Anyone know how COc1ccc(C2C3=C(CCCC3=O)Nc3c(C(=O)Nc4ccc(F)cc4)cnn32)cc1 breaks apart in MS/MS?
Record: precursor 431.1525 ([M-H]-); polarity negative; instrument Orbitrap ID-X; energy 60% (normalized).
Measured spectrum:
431.1527 : 3.8
415.1212 : 16.4
360.1039 : 2.9
359.0947 : 7.9
323.0945 : 89.7
304.0723 : 50.7
294.1245 : 8.9
279.1009 : 4.6
278.0931 : 11.7
277.0860 : 3.0
202.0420 : 4.1
186.0667 : 100.0
184.0508 : 4.0
159.0558 : 6.0
135.0560 : 8.6
65.0140 : 7.2
